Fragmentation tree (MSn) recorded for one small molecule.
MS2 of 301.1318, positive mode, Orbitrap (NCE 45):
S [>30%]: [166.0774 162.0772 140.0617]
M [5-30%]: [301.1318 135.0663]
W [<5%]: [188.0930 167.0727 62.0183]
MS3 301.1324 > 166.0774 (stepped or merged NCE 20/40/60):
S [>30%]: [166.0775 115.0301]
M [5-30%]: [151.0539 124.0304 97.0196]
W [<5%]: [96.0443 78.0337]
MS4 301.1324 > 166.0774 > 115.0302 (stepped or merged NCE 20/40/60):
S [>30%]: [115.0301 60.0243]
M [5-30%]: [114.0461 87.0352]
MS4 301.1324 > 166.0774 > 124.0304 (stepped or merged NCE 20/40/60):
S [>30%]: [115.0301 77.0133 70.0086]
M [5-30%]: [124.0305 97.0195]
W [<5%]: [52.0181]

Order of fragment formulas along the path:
C13H14FN8+ -(C5H5N5)-> C8H9FN3+ -(C3H6)-> C5H3FN3+
Ionized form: [M+H]+
Best-fit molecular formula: C13H13FN8
Q: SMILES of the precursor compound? Fc1cnc(N2CCN(c3ncnc4nc[nH]c34)CC2)nc1
